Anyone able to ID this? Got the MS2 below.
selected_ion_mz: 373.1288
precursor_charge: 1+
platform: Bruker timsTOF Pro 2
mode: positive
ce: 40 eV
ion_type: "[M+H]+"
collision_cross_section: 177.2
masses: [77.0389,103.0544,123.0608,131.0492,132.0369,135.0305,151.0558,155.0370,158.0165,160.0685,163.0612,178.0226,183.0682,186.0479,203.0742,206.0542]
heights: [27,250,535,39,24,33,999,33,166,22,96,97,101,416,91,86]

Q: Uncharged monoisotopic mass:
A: 372.1209
Q: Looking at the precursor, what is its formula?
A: C16H17F4N4O2+
Q: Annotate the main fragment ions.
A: 203.0742 C7H9F2N4O+, 183.0682 C7H8FN4O+, 178.0226 C5H3F3N3O+, 163.0612 C7H7N4O+, 158.0165 C5H2F2N3O+, 151.0558 C9H8FO+, 123.0608 C8H8F+, 103.0544 C8H7+
Q: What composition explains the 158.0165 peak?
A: C5H2F2N3O+
Q: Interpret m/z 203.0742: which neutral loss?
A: C9H8F2O
Q: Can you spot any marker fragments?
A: 77.0389 = phenyl
Q: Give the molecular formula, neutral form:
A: C16H16F4N4O2
Q: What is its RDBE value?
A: 9
Q: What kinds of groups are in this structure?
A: urea, benzene ring, pyrazole, trifluoromethyl, aryl fluoride
Q: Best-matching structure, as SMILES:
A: CCn1ncc(NC(=O)NC2CCOc3c(F)cccc32)c1C(F)(F)F
Q: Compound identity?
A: 3-[1-ethyl-5-(trifluoromethyl)-1H-pyrazol-4-yl]-1-[(4S)-8-fluoro-3,4-dihydro-2H-1-benzopyran-4-yl]urea
